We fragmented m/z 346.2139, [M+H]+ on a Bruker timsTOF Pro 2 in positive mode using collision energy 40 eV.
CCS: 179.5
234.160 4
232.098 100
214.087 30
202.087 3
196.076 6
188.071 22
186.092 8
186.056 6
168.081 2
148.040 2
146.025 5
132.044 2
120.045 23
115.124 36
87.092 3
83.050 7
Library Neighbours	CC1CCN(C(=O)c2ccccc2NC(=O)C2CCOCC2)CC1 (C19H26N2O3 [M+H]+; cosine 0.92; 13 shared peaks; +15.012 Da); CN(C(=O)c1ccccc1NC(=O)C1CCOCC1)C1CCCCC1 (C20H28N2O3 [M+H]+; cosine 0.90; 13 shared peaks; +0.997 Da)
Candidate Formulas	C19H27N3O3 (+4.0 ppm), C17H29F2N3S (+4.6 ppm), C9H25F2N9O3 (+5.2 ppm); 27 CHNOPSFCl formulas within 10 ppm
Formula	C19H27N3O3
Smiles	CN1CCCN(C(=O)c2ccccc2NC(=O)C2CCOCC2)CC1
